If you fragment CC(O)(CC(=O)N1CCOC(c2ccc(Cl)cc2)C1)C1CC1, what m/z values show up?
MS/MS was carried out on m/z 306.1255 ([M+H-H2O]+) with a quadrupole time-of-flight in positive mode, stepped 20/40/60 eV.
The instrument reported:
70.030 : 7
72.046 : 7
79.056 : 3
81.071 : 5
109.066 : 3
125.016 : 8
137.016 : 4
155.027 : 4
162.011 : 6
178.043 : 4
196.053 : 12
198.069 : 16
206.037 : 7
224.048 : 100
264.115 : 4
306.127 : 83
